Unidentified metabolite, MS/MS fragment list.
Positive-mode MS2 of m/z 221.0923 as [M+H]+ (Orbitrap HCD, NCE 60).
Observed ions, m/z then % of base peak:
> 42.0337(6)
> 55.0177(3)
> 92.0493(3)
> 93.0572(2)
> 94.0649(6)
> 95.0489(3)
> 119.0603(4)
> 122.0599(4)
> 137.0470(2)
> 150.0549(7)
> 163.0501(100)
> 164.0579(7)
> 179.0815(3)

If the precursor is [M+H]+, then M = 221.0923 - 1.0073 = 220.0850 Da.
My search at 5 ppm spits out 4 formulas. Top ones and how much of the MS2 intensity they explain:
C11H12N2O3 +1.1 ppm, 100%
C8H13FN2O4 -4.1 ppm, 13%
C6H13ClN6O +4.9 ppm, 15%
Only C11H12N2O3 explains m/z 119.0603, assigning it to C7H7N2+; C6H13ClN6O does not.
C11H12N2O3 explains the most fragment signal, so it is taken as the formula (+1.1 ppm, 7 rings plus double bonds).
Major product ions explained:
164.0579 C8H8N2O2+, loss of C3H5O
163.0501 C8H7N2O2+, loss of C3H6O
150.0549 C8H8NO2+, loss of C3H5NO
122.0599 C7H8NO+, loss of C4H5NO2
119.0603 C7H7N2+, loss of C4H6O3
94.0649 C6H8N+, loss of C5H5NO3
42.0337 C2H4N+, loss of C9H9NO3
Substructure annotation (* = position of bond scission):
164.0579 *Nc1cc(C(=O)O)ccc1N(*)C
163.0501 *Nc1cc(C(=O)O)ccc1N(*)C
150.0549 *c1cc(C(=O)O)ccc1N(*)C
Matched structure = 1-methyl-4-oxo-2,3,4,5-tetrahydro-1H-1,5-benzodiazepine-7-carboxylic acid, C11H12N2O3, CN1CCC(=O)Nc2cc(C(=O)O)ccc21
